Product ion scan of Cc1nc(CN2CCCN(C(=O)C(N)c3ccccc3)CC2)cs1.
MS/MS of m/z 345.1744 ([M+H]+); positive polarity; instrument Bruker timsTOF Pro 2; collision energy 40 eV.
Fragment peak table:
91.054 : 14; 97.076 : 16; 98.084 : 73; 106.065 : 100; 112.022 : 93; 139.033 : 19; 141.048 : 12; 162.091 : 14; 167.064 : 22; 209.099 : 25; 212.122 : 48; 216.126 : 27
